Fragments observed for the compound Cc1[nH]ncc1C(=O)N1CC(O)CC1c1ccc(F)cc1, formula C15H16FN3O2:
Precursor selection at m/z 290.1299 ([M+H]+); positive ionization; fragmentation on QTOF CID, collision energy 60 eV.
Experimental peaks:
| m/z | I(rel) (%) | Ion |
| --- | --- | --- |
| 68.0134 | 2 | C3H2NO+ |
| 82.0292 | 8 | C4H4NO+ |
| 109.0400 | 100 | C5H5N2O+ |
| 127.0547 | 8 | C10H7+ |
| 145.0459 | 2 | C10H6F+ |
| 146.0523 | 11 | C10H7F+ |
